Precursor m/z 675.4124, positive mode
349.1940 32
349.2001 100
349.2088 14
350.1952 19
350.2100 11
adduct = [2M+Na]+
formula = C19H26N4O
precursor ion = C38H52N8NaO2+
fragments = 349.2001 C19H26N4NaO+
instrument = Bruker timsTOF Pro 2
collision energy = 20 eV
ccs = 259.1
